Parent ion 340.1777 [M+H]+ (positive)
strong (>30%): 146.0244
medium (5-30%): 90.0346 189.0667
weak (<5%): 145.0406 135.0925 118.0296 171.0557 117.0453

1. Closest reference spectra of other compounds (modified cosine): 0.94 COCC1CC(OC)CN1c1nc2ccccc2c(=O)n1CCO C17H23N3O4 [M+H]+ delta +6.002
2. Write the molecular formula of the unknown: C18H21N5O2
3. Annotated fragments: 189.0667 C10H9N2O2+; 145.0406 C8H5N2O+; 90.0346 C6H4N+
4. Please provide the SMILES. O=c1c2ccccc2nc(N2CCC(c3ncc[nH]3)CC2)n1CCO
5. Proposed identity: 3-(2-hydroxyethyl)-2-[4-(1H-imidazol-2-yl)piperidin-1-yl]-3,4-dihydroquinazolin-4-one
6. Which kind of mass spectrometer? Bruker timsTOF Pro 2
7. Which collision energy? 60 eV
8. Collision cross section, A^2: 174.0
